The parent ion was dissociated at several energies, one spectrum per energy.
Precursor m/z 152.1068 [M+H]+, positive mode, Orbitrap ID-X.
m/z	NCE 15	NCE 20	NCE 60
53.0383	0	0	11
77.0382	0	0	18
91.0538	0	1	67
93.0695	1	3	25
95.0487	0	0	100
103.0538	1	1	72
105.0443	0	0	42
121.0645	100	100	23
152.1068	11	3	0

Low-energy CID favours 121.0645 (C8H9O+), whereas high-energy CID favours 95.0487 (C6H7O+).
{"fragments": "121.0645 C8H9O+, 103.0538 C8H7+, 95.0487 C6H7O+, 93.0695 C7H9+, 91.0538 C7H7+, 77.0382 C6H5+", "formula": "C9H13NO", "class": "Benzenoids > Benzene and substituted derivatives", "smiles": "CNCCc1ccc(O)cc1", "name": "N-Methyltyramine", "reported_from": "Hordeum vulgare, Vachellia rigidula and 20 more"}
